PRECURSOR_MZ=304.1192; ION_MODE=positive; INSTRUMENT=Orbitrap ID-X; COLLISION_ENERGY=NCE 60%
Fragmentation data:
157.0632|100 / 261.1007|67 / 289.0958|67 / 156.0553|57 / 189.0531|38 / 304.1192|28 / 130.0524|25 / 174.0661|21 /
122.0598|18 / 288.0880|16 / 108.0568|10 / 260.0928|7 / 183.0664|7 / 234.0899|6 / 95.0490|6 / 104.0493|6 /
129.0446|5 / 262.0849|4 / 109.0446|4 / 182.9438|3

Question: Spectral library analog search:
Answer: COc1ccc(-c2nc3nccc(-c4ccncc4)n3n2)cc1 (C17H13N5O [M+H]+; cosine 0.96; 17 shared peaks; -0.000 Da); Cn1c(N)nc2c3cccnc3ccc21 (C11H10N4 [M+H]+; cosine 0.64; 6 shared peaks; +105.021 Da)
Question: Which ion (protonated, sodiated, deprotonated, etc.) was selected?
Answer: [M+H]+
Question: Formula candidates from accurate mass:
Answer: C17H13N5O (-0.3 ppm), C9H23ClN3O4P (+1.5 ppm), C9H17N7O3S (+1.9 ppm), C7H19F2N7S2 (+2.6 ppm); 19 CHNOPSFCl formulas within 5 ppm
Question: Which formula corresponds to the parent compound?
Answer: C17H13N5O
Question: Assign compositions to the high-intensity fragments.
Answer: 289.0958 C16H11N5O+; 288.0880 C16H10N5O+; 108.0568 C7H8O+
Question: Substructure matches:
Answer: methoxy, benzene ring, pyridine, pyrimidine
Question: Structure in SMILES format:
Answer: n12nc(-c3ccc(OC)cc3)nc1nccc2-c1cccnc1
